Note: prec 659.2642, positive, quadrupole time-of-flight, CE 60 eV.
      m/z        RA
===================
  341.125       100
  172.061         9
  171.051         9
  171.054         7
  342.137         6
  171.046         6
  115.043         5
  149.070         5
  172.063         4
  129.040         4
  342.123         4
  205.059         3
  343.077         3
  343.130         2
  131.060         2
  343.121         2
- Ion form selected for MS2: [2M+Na]+
- So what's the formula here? C20H18N2O2
- Which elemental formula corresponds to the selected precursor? C40H36N4NaO4+
- Note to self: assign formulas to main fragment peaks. 341.125 C20H18N2NaO2+, 149.070 C8H9N2O+, 115.043 C8H5N+
- Please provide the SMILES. O=C(COc1ccccc1-c1ccccc1)NCc1ccccn1
